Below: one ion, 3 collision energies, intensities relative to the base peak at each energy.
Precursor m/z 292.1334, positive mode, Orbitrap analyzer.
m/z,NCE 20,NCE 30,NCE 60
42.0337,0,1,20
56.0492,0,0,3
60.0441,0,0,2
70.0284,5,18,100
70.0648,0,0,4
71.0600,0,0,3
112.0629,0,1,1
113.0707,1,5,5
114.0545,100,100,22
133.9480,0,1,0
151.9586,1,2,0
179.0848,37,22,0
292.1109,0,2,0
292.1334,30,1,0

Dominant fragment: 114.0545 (C5H8NO2+) at low energy, 70.0284 (C3H4NO+) at high energy.
- What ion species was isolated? [M+H]+
- Provide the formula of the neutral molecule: C11H21N3O4S
- SMILES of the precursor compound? CCS(=O)(=O)N1CCN(C(=O)N2CCOCC2)CC1
- Name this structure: 4-[4-(ethanesulfonyl)piperazine-1-carbonyl]morpholine
